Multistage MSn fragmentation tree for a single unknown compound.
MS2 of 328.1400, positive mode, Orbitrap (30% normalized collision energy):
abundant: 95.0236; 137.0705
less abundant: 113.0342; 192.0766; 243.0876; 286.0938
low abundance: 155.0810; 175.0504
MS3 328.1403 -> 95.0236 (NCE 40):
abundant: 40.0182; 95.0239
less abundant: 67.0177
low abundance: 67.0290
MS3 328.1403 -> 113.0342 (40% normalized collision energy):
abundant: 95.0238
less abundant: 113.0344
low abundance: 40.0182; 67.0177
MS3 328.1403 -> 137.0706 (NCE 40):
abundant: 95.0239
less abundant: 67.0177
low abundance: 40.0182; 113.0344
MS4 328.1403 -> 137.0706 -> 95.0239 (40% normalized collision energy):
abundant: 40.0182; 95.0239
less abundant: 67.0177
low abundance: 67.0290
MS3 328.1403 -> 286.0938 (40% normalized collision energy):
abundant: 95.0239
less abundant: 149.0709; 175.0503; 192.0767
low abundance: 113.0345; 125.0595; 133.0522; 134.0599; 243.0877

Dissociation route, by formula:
C16H18N5O3+ -(C12H15N3O2)-> C4H3N2O+
C16H18N5O3+ -(C9H9N3O2)-> C7H9N2O+ -(C3H6)-> C4H3N2O+
C16H18N5O3+ -(C3H6)-> C13H12N5O3+
Q: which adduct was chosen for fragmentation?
[M+H]+
Formula:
C16H17N5O3
Deduced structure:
c1ccc(OC)cc1-c1nnc(NC(=O)c2ccnn2C(C)C)o1
